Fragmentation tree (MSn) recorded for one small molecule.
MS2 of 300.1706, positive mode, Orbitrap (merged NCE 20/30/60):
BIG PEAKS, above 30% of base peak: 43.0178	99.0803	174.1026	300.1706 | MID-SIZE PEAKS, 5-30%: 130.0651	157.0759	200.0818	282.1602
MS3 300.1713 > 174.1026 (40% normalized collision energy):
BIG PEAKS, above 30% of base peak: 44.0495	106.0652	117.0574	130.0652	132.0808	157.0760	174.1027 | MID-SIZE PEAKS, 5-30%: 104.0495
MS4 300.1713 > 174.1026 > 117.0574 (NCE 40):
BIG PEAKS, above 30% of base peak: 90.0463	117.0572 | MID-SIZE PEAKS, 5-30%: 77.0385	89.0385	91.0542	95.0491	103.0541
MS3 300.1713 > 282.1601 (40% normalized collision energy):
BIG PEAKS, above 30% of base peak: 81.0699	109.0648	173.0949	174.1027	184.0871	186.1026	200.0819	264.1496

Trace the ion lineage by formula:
C17H22N3O2+ -(C7H10O2)-> C10H12N3+
C17H22N3O2+ -(H2O)-> C17H20N3O+
{"adduct": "[M+H]+", "formula": "C17H21N3O2", "smiles": "Cc1cn(-c2ccccc2)nc1NC(=O)C1OC(C)CC1C"}
